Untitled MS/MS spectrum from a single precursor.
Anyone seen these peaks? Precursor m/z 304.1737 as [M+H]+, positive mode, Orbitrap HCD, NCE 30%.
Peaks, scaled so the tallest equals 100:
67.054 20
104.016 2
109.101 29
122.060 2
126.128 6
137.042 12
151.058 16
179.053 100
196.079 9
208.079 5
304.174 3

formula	C18H25NOS
smiles	Cc1ccc(SCCC(=O)NCCC2=CCCCC2)cc1
